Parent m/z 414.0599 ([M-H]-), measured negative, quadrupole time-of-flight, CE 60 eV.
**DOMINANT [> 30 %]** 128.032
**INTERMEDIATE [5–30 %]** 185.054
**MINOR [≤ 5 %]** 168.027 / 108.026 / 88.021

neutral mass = 415.0666
formula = C18H17Cl2F2N3O2
rdbe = 10
groups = amide; tertiary amine; benzene ring; aryl fluoride; aryl chloride
smiles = CN(CC(=O)NCC(=O)Nc1ccc(F)c(F)c1)Cc1ccc(Cl)c(Cl)c1
